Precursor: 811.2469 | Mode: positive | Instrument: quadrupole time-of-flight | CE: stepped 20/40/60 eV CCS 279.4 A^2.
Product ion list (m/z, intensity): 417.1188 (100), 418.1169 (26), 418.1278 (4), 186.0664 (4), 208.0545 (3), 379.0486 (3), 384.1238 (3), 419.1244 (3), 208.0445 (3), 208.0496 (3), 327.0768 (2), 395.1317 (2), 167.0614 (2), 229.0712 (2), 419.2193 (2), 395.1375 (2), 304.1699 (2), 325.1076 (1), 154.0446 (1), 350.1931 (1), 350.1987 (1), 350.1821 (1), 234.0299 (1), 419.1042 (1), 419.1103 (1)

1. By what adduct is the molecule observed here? [2M+Na]+
2. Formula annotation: C18H20F2N4O2S
3. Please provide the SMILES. c1(C2(NC(=O)Nc3nnc(C4CCOCC4)s3)CCC2)ccc(F)cc1F
4. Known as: 3-[1-(2,4-difluorophenyl)cyclobutyl]-1-[5-(oxan-4-yl)-1,3,4-thiadiazol-2-yl]urea
